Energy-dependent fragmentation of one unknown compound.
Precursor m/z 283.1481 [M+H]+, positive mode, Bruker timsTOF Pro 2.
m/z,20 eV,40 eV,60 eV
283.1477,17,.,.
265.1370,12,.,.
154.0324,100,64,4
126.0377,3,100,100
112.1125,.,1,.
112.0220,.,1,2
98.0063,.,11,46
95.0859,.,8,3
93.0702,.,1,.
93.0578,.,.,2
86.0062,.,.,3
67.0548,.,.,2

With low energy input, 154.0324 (C7H8NOS+) is the prominent product ion; with high energy input, 126.0377 (C6H8NS+) is.
Q: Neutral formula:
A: C14H22N2O2S
Q: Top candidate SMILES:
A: O=C(CCCc1nccs1)NCC1CCCCC1O
